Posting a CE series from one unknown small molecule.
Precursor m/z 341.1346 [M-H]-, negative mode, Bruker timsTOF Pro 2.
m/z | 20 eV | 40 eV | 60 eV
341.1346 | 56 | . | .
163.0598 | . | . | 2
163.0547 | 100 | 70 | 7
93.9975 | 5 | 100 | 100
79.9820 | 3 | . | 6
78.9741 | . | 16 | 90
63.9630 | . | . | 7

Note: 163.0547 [C5H11N2O2S-] is the top peak at low CE, replaced by 93.9975 [CH4NO2S-] once the energy is high.
Major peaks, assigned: 163.0547 C5H11N2O2S-, 93.9975 CH4NO2S-, 78.9741 HNO2S-
Anyone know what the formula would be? C16H23FN2O3S
Resolved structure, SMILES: CC(CC(=O)N1CCCC1CS(N)(=O)=O)Cc1cccc(F)c1
